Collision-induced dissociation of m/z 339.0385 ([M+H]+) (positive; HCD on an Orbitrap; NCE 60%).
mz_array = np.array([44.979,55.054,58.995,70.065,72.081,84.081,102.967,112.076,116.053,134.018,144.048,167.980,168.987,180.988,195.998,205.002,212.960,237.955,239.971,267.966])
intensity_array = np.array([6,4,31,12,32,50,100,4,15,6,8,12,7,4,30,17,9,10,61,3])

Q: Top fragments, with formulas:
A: 239.971 C10H7ClNS2+, 195.998 C9H7ClNS+, 84.081 C5H10N+, 72.081 C4H10N+, 58.995 C2H3S+
Q: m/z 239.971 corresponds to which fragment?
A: C10H7ClNS2+
Q: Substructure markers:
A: 70.065 = pyrrolinium (proline/pyrrolidine immonium)
Q: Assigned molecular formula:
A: C15H15ClN2OS2
Q: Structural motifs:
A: amide; thioether; benzene ring; pyrrolidine; thiazole; aryl chloride
Q: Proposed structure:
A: O=C(CSc1nc(-c2ccc(Cl)cc2)cs1)N1CCCC1
Q: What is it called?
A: 2-[4-(4-Chloro-phenyl)-thiazol-2-ylsulfanyl]-1-(pyrrolidin-1-yl)-ethanone
